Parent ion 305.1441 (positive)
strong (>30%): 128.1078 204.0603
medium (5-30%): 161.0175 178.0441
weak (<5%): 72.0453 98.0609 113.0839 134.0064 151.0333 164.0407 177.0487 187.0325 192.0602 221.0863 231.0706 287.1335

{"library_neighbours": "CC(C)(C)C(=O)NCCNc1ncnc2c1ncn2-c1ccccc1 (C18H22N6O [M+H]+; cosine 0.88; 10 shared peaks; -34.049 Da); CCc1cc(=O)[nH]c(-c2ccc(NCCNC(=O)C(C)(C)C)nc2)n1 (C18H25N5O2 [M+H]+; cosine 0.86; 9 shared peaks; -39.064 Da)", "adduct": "[M+H]+", "formula": "C15H20N4OS", "fragments": "221.0863 C10H13N4S+; 204.0603 C10H10N3S+; 178.0441 C8H8N3S+; 161.0175 C8H5N2S+; 128.1078 C7H14NO+", "smiles": "CC(C)(C)C(=O)NCCNc1cncc(-c2cccs2)n1", "instrument": "Bruker timsTOF Pro 2", "collision_energy": "40 eV"}
